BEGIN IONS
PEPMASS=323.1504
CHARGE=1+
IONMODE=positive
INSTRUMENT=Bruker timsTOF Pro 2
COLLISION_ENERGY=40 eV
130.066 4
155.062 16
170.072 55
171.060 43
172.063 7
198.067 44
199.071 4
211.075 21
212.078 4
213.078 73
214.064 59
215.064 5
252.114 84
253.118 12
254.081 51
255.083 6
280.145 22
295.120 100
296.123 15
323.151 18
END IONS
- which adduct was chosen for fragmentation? [M+H]+
- Which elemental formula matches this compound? C18H18N4O2
- What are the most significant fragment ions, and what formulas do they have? 295.120 C16H15N4O2+, 254.081 C13H10N4O2+, 213.078 C11H9N4O+, 155.062 C10H7N2+
- What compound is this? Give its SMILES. c1cnc(Oc2ccc(-c3noc(CCC4CCC4)n3)cc2)nc1
